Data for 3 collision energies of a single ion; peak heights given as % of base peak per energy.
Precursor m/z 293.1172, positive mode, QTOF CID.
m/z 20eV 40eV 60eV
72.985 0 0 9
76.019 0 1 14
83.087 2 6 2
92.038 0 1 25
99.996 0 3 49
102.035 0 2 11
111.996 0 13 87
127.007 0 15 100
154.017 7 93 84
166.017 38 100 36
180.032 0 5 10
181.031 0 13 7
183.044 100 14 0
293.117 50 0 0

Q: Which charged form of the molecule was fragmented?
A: [M+H]+
Q: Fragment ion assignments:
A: 183.044 C7H8ClN4+; 166.017 C7H5ClN3+; 154.017 C6H5ClN3+
Q: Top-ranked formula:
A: C14H17ClN4O
Q: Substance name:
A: N-({6-chloro-[1,2,4]triazolo[4,3-a]pyridin-3-yl}methyl)-2,4-dimethylpent-4-enamide
Q: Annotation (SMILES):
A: C=C(C)CC(C)C(=O)NCc1nnc2ccc(Cl)cn12
